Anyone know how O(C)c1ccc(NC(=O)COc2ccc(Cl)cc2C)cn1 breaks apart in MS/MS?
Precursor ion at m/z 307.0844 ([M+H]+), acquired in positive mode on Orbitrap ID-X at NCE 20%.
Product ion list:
strong (>30%): 166.074 307.085
medium (5-30%): 124.063 151.050 165.066
weak (<5%): 125.071
